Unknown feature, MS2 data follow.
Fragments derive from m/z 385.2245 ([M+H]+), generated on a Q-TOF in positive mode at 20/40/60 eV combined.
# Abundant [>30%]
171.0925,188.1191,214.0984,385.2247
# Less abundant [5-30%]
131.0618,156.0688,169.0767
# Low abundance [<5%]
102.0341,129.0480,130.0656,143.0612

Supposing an [M+H]+ ion, M works out to 385.2245 - 1.0073 = 384.2172 Da.
Neutral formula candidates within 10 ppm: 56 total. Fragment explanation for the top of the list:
C21H28N4O3 +2.8 ppm, 97%
C19H25FN8 -3.6 ppm, 68%
C21H28F4N2 -4.3 ppm, 76%
C15H29N8O2P +5.5 ppm, 66%
C16H26F2N8O -6.6 ppm, 66%
Alternative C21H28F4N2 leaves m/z 188.1191 unexplained; C21H28N4O3 annotates it as C11H14N3+.
Fragments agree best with C21H28N4O3, which has 10 rings plus double bonds and a +2.8 ppm error.
Working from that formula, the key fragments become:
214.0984 C12H12N3O+, loss of C9H17NO2
188.1191 C11H14N3+, loss of C10H15NO3
171.0925 C11H11N2+, loss of C10H18N2O3
169.0767 C11H9N2+, loss of C10H20N2O3
156.0688 C10H8N2+, loss of C11H21N2O3
It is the C21H28N4O3 compound drawn as CC(NC(=O)NCc1nc2ccccc2n1C1CC1)C1CC(C(=O)O)C1(C)C.
